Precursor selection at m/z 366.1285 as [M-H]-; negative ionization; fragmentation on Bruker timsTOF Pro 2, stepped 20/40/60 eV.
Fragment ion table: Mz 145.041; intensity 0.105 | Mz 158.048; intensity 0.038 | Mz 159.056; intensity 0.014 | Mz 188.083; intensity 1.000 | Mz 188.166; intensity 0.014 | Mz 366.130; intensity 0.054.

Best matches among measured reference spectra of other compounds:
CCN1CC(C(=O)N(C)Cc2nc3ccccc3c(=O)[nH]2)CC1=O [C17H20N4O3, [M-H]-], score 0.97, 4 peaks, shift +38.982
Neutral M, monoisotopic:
367.1354
Possible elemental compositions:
C20H21N3O2S (+0.9 ppm), C15H16F3N7O (-2.9 ppm), C25H18FNO (-4.0 ppm), C9H23F2N5O6S (+5.6 ppm); 86 CHNOPSFCl formulas within 10 ppm
What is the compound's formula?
C20H21N3O2S
Precursor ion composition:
C20H20N3O2S-
Annotate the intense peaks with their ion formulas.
188.083 C10H10N3O-, 158.048 C9H6N2O-, 145.041 C8H5N2O-
Propose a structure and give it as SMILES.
CN(Cc1nc2ccccc2c(=O)[nH]1)C(=O)CSCCc1ccccc1
